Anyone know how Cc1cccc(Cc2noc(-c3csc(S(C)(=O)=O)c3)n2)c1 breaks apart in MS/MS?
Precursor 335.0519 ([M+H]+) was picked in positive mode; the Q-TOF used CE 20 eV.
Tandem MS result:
188.9681 100 | 105.0703 28
148.0762 14 | 335.0520 10
190.9643 10 | 147.0921 3
CCS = 178.9
